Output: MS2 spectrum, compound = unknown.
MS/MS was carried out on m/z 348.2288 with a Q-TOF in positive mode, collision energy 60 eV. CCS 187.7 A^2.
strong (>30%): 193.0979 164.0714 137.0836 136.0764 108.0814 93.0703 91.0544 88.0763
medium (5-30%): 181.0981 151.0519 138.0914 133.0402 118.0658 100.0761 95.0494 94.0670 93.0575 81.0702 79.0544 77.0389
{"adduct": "[M+H]+", "formula": "C19H29N3O3", "name": "4-[4-methyl-4-(morpholin-4-yl)piperidine-1-carbonyl]-6-(propan-2-yl)pyridin-2-ol", "smiles": "CC(C)c1cc(C(=O)N2CCC(C)(N3CCOCC3)CC2)cc(O)n1"}
